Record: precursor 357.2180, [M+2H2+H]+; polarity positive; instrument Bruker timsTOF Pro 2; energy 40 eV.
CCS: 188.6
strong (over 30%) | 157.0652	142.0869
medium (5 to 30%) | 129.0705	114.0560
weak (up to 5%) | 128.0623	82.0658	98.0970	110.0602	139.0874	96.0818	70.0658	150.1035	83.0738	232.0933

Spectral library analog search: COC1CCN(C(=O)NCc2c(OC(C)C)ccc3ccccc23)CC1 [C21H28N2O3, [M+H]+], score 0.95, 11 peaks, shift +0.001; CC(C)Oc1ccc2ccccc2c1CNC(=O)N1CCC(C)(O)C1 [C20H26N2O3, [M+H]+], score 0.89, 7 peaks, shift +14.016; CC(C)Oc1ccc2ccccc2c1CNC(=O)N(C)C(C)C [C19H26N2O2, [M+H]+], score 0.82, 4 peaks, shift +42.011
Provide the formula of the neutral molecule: C21H24N2O3
Which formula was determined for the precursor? C21H29N2O3+
Which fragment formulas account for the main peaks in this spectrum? 157.0652 C11H9O+, 129.0705 C10H9+, 128.0623 C10H8+
Elucidated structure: CCOc1ccc(NC(=O)CNC(=O)c2ccc(C3CCC3)cc2)cc1
